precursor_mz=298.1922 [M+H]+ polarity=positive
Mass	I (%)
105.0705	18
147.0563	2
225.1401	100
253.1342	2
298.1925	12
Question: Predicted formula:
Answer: C18H23N3O
Question: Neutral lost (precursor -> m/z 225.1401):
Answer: C3H7NO
Question: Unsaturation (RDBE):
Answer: 9
Question: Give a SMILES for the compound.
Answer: Cc1ccccc1CN(CC(=O)N(C)C)Cc1ccccn1
Question: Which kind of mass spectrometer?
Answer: Bruker timsTOF Pro 2
Question: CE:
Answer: 20 eV
Question: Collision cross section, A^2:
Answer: 166.4
